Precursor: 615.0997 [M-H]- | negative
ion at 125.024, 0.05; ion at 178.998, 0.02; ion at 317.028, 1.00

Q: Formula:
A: C28H24O16
Q: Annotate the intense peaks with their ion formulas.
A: 317.028 C15H9O8-; 125.024 C6H5O3-
Q: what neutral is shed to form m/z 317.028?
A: C13H14O8
Q: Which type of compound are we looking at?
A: Phenylpropanoids and polyketides > Flavonoids > Flavonoid glycosides
Q: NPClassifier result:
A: Shikimates and Phenylpropanoids > Flavonoids
Q: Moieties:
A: ester; phenol; alcohol; glycoside; benzene ring
Q: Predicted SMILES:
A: CC1OC(Oc2c(-c3cc(O)c(O)c(O)c3)oc3cc(O)cc(O)c3c2=O)C(OC(=O)c2cc(O)c(O)c(O)c2)C(O)C1O
Q: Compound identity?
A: Gallomyricitrin
Q: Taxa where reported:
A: Phedimus selskianus, Morella rubra
Q: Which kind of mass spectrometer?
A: Orbitrap ID-X
Q: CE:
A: NCE 30%
